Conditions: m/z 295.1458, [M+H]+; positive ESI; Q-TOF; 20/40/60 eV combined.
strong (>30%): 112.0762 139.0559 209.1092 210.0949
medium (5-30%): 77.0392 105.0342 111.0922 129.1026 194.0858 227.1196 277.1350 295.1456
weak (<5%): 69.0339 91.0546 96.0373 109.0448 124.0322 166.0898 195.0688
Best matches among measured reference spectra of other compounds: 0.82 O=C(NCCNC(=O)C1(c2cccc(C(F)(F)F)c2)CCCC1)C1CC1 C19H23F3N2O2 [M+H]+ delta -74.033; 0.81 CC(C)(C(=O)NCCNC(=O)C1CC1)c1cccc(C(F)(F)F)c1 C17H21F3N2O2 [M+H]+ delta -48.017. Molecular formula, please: C15H19FN2O3. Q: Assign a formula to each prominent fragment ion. 227.1196 C11H16FN2O2+, 210.0949 C11H13FNO2+, 209.1092 C11H14FN2O+, 194.0858 C10H11FN2O+, 139.0559 C8H8FO+, 129.1026 C6H13N2O+, 112.0762 C6H10NO+, 111.0922 C6H11N2+. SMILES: COc1ccc(CC(=O)NCCNC(=O)C2CC2)cc1F. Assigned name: N-[2-(cyclopropylformamido)ethyl]-2-(3-fluoro-4-methoxyphenyl)acetamide.
